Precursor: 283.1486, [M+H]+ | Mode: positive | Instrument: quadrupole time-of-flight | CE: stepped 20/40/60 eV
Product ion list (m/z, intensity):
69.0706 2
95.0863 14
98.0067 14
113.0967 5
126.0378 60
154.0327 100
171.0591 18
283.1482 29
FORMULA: C14H22N2O2S
SMILES: CC1(C)CC(NC(=O)CCCc2nccs2)CCO1
